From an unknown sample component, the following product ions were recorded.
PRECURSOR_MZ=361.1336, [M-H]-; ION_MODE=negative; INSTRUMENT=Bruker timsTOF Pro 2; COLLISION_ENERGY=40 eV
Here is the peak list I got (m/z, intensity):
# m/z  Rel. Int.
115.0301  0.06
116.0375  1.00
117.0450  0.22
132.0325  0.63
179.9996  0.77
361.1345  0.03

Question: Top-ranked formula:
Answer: C17H22N4O3S
Question: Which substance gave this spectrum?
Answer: N-cyclopropyl-N-[(1-{1H-pyrrolo[2,3-b]pyridine-3-sulfonyl}pyrrolidin-2-yl)methyl]acetamide
Question: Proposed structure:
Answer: CC(=O)N(CC1CCCN1S(=O)(=O)c1c[nH]c2ncccc12)C1CC1
